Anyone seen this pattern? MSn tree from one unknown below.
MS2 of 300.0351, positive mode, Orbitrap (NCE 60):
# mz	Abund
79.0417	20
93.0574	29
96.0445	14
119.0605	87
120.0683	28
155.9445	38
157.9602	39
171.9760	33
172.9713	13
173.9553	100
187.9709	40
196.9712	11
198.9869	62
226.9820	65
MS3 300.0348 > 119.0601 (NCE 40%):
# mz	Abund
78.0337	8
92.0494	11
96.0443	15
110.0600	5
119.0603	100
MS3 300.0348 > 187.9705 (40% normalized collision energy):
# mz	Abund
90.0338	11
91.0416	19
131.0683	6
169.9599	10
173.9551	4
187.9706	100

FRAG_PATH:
C11H15BrN3O2+ -(C4H8BrNO2)-> C7H7N2+
Identify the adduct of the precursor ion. [M+H]+. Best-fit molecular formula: C11H14BrN3O2. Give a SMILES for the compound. CN(C)c1ncc(Br)cc1C(=O)N1CC(O)C1.
